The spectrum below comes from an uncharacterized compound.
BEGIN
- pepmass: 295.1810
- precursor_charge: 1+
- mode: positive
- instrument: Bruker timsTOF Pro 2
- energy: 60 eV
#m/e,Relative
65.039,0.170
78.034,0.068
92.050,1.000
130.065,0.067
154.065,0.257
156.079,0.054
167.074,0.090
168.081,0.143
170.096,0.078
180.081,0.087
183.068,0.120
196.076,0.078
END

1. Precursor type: [M+H]+
2. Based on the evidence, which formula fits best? C19H22N2O
3. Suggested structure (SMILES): c1ccc(COc2ccccc2CNC2C3CCCC32)nc1
